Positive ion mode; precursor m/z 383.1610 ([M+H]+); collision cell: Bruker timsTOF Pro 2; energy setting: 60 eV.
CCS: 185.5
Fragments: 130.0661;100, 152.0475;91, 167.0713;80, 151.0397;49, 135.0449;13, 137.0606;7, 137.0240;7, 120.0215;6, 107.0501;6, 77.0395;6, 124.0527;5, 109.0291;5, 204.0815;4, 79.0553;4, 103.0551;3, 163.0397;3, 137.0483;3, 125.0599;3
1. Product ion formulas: 167.0713 C9H11O3+, 151.0397 C8H7O3+, 137.0606 C8H9O2+, 135.0449 C8H7O2+, 130.0661 C9H8N+, 124.0527 C7H8O2+, 107.0501 C7H7O+, 77.0395 C6H5+
2. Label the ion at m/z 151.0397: C8H7O3+
3. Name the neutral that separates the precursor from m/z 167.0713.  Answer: C12H12N2O2
4. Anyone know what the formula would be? C21H22N2O5
5. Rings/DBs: 12
6. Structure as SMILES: COC(=O)C(NC(=O)CCc1c[nH]c2ccccc12)c1ccc(OC)c(O)c1
